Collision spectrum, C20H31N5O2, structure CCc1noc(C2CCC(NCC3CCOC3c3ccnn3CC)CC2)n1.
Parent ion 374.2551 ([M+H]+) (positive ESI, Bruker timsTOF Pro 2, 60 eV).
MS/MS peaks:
(69.0081 5) "C2HN2O+" | (77.0376 5) "C6H5+" | (79.0540 24) "C6H7+" | (80.0494 4) "C5H6N+"
(81.0696 100) "C6H9+" | (94.0649 13) "C6H8N+" | (97.0399 5) "C4H5N2O+" | (109.0764 13) "C6H9N2+"
(121.0763 39) "C7H9N2+" | (125.0708 19) "C6H9N2O+" | (135.0912 4) "C8H11N2+" | (136.0995 7) "C8H12N2+"
(137.1071 17) "C8H13N2+" | (149.1077 10) "C9H13N2+" | (167.1182 29) "C9H15N2O+" | (179.1181 23) "C10H15N2O+"
